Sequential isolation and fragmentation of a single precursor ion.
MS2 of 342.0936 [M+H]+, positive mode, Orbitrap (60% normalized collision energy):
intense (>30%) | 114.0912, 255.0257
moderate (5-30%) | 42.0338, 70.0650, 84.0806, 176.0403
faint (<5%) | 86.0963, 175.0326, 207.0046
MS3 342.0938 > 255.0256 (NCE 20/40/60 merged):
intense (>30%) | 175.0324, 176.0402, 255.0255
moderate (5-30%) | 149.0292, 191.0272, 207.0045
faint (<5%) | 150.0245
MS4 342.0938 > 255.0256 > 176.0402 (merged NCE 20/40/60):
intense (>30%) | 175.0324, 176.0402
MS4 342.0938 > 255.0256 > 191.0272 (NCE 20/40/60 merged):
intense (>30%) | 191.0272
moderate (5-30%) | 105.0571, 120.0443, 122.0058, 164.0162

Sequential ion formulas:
C14H20N3O3S2+ -(C4H9NO)-> C10H11N2O2S2+ -(CH3O2S)-> C9H8N2S+
1. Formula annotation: C14H19N3O3S2
2. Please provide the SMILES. CS(=O)(=O)c1cccc2sc(NCCN3CCOCC3)nc12
